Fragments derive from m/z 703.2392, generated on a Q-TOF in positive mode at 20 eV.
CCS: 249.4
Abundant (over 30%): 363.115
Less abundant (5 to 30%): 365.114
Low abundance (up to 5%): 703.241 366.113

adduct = [2M+Na]+
neutral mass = 340.1245
formula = C19H20N2O2S
